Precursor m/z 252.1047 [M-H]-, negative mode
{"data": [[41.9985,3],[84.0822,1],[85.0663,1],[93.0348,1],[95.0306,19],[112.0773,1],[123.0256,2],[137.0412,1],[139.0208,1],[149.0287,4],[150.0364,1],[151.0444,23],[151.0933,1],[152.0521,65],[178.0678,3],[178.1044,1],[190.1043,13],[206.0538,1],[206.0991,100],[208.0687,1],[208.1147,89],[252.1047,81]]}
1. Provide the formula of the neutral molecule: C13H16FNO3
2. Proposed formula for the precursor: C13H15FNO3-
3. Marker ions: 41.9985 = cyanate
4. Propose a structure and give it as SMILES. Fc1ccc(C(=O)N(CC(=O)O)C(C)CC)cc1
5. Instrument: Orbitrap ID-X
6. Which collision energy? NCE 20
